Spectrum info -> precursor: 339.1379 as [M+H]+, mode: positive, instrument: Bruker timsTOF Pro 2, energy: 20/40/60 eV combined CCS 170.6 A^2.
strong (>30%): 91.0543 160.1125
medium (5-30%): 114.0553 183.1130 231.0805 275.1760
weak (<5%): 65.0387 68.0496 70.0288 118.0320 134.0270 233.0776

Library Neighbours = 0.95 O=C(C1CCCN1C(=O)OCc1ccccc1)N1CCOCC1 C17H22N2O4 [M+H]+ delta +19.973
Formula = C16H22N2O4S
Fragments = 231.0805 C9H15N2O3S+, 183.1130 C9H15N2O2+, 91.0543 C7H7+
Rdbe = 7
Smiles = O=C(C1CCCN1S(=O)(=O)Cc1ccccc1)N1CCOCC1
